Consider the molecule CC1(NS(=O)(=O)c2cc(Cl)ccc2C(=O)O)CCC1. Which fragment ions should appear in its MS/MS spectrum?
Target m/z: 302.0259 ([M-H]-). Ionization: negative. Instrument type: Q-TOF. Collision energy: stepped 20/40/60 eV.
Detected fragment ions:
125.0157 <0.11> 230.0050 <0.20>[C9H9ClNO2S-] 258.0365 <1.00>[C11H13ClNO2S-] 302.0270 <0.02>[C12H13ClNO4S-]
CCS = 241.7
